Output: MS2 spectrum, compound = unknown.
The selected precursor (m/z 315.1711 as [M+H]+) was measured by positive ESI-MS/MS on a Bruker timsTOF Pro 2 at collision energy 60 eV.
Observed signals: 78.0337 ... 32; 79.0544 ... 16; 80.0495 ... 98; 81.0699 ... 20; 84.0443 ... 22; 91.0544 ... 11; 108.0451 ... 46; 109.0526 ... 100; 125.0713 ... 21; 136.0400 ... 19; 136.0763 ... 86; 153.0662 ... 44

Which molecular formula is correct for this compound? C18H22N2O3
Which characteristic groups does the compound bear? amide, benzene ring, pyridine
In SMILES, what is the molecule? CCC(CNC(=O)c1ccn(C)c(=O)c1)Oc1cccc(C)c1
